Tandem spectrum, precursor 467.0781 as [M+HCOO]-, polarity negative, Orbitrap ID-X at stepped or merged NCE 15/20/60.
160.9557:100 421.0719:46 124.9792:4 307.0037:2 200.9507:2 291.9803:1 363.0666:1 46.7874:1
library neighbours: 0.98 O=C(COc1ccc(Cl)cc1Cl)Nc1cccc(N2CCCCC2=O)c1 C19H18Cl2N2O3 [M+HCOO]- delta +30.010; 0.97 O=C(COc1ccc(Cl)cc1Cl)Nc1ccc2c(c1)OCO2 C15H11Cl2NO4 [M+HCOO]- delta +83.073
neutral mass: 422.0800
candidate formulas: C20H20Cl2N2O4 (-0.3 ppm), C14H12ClF5N8 (+1.3 ppm), C18H12FN8O2P (-1.4 ppm), C10H17ClF6N4O5 (+1.7 ppm), C18H25Cl2O5P (-4.2 ppm); 138 CHNOPSFCl formulas within 5 ppm
formula: C20H20Cl2N2O4
smiles: N(C(=O)COc1ccc(Cl)cc1Cl)c1ccc2c(c1)OCC(C)(C)C(=O)N2C
